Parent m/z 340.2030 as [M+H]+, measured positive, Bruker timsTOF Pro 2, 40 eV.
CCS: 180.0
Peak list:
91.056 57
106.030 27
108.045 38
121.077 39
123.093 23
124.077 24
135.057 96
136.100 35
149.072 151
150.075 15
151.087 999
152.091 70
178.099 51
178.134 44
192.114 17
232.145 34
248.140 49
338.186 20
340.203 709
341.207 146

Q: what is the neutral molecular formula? C20H25N3O2. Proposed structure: c1nc(N(C)C)ccc1C(=O)N1CCC(OCc2ccccc2)CC1.
